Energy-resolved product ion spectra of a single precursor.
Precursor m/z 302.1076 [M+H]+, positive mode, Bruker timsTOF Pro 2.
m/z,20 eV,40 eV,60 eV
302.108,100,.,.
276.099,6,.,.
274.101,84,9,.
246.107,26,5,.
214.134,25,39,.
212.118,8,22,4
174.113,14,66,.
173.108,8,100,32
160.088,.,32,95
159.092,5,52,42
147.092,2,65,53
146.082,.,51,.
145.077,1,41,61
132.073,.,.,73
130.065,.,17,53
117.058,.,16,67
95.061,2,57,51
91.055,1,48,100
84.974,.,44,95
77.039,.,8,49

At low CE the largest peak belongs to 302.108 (C14H16N5OS+); by high CE, 91.055 (C7H7+) is largest.
Fragments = 174.113 C11H14N2+; 173.108 C11H13N2+; 160.088 C9H10N3+; 159.092 C10H11N2+; 147.092 C9H11N2+; 146.082 C9H10N2+; 145.077 C9H9N2+; 130.065 C9H8N+
Formula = C14H15N5OS
Smiles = Cn1nccc1C1=CC2CCC(C1)N2C(=O)c1csnn1
